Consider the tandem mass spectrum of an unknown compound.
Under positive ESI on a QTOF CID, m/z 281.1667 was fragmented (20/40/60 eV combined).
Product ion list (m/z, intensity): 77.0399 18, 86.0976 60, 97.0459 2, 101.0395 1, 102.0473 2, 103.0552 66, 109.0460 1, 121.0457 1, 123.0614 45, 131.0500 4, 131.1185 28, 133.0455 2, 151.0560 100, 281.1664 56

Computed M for [M+H]+: 281.1667 - 1.0073 = 280.1594
There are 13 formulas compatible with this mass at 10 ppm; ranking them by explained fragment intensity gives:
C15H21FN2O2 +2.6 ppm, 100%
C18H20N2O +6.6 ppm, 84%
C8H18F2N8O +8.1 ppm, 66%
C15H24N2OS -5.4 ppm, 54%
C10H22ClFN6 +5.6 ppm, 50%
The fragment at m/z 123.0614 argues against C18H20N2O, since only C15H21FN2O2 gives a fit, namely C8H8F+.
C15H21FN2O2 is favoured by the fragmentation data (+2.6 ppm; RDBE 6).
Main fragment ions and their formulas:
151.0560 C9H8FO+, loss of C6H14N2O
131.1185 C6H15N2O+, loss of C9H7FO
123.0614 C8H8F+, loss of C7H14N2O2
86.0976 C5H12N+, loss of C10H10FNO2
Structure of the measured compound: 2-(diethylamino)-N-(8-fluoro-3,4-dihydro-2H-1-benzopyran-4-yl)acetamide, C15H21FN2O2, c1ccc2c(c1F)OCCC2NC(=O)CN(CC)CC.
